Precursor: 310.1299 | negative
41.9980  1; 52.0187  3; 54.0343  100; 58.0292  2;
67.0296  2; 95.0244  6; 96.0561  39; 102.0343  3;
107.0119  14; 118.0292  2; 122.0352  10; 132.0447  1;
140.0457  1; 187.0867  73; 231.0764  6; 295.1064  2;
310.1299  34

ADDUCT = [M-H]-
CANDIDATE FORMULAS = C15H21NO6 (+0.9 ppm), C13H23F2NO3S (+1.6 ppm), C16H17N5O2 (-3.4 ppm); 14 CHNOPSFCl formulas within 5 ppm
FORMULA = C16H17N5O2
SMILES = COc1ccc(-c2cc(C(=O)Nc3cnn(C)c3)n(C)n2)cc1
INSTRUMENT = Orbitrap ID-X
COLLISION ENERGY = 30% (normalized)
